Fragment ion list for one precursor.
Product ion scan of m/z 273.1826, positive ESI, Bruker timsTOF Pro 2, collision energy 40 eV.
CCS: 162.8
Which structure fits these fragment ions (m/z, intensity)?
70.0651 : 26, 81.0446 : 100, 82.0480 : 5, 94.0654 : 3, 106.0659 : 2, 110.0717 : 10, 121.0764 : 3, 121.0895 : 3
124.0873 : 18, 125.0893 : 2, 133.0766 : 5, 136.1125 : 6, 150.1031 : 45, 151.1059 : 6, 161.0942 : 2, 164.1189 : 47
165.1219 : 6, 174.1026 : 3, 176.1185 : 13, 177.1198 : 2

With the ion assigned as [M+H]+, the free molecule has mass 273.1826 - 1.0073 = 272.1753.
Of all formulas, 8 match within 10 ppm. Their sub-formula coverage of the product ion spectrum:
C14H20N6 +1.4 ppm, 92%
C11H21FN6O -2.8 ppm, 85%
C13H25ClN4 -5.3 ppm, 53%
C13H24N2O4 +6.3 ppm, 44%
C8H22F2N6O2 -7.0 ppm, 18%
Fragments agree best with C14H20N6, which has 8 rings plus double bonds and a +1.4 ppm error.
Annotated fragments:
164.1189 C9H14N3+, loss of C5H7N3
150.1031 C8H12N3+, loss of C6H9N3
124.0873 C6H10N3+, loss of C8H11N3
81.0446 C4H5N2+, loss of C10H16N4
70.0651 C4H8N+, loss of C10H13N5; pyrrolinium (proline/pyrrolidine immonium)
Putative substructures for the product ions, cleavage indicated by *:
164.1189 *CCC(*)c1ccc(N(C)C)nn1
150.1031 *C1CCCN1Cc1cc[nH]n1
124.0873 *c1ccc(N(C)C)nn1
81.0446 *Cc1cc[nH]n1
Everything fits N,N-dimethyl-6-{1-[(1H-pyrazol-3-yl)methyl]pyrrolidin-2-yl}pyridazin-3-amine, C14H20N6, SMILES CN(C)c1ccc(C2CCCN2Cc2cc[nH]n2)nn1.
